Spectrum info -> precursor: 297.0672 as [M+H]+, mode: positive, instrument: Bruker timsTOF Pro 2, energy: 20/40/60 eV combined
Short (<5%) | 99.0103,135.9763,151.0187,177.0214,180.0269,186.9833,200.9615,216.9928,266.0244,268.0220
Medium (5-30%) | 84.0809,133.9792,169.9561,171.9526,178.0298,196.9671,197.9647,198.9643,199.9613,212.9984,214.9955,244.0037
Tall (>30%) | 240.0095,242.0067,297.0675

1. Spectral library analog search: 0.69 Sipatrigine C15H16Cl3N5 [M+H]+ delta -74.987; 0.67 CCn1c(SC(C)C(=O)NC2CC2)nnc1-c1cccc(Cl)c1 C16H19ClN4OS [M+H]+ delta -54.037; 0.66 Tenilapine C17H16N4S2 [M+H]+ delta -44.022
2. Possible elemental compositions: C8H11ClF2N6O2 (-0.3 ppm), C13H14Cl2N4 (+1.3 ppm), C14H6F2N6 (-7.7 ppm), C10H17ClF4OS (-8.6 ppm); 61 CHNOPSFCl formulas within 10 ppm
3. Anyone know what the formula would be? C13H14Cl2N4
4. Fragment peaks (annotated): 240.0095 C10H8Cl2N3+, 196.9671 C8H3Cl2N2+, 84.0809 C5H10N+
5. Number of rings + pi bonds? 8
6. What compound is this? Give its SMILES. CN1CCN(c2cnc3cc(Cl)c(Cl)cc3n2)CC1
